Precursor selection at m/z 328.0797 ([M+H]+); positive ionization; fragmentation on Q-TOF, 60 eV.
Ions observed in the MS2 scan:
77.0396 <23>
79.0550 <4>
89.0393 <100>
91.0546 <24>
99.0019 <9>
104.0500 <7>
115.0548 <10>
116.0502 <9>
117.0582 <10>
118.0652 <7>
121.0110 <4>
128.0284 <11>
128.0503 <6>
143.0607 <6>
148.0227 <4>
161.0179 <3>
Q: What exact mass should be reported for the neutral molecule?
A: 327.0711
Q: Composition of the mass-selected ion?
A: C13H18N3O3S2+
Q: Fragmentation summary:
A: 91.0546 C7H7+; 89.0393 C7H5+; 77.0396 C6H5+
Q: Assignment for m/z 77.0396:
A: C6H5+
Q: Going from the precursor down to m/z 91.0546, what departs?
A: C6H11N3O3S2
Q: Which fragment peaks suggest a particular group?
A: 91.0546 = benzyl/tropylium, 77.0396 = phenyl
Q: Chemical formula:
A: C13H17N3O3S2
Q: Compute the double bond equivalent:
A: 7
Q: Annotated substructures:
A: sulfonamide, benzene ring
Q: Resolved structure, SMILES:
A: c1(COCC)cccc(S(=O)(=O)N(C)c2nnc(C)s2)c1
Q: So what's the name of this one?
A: 3-(ethoxymethyl)-N-methyl-N-(5-methyl-1,3,4-thiadiazol-2-yl)benzene-1-sulfonamide
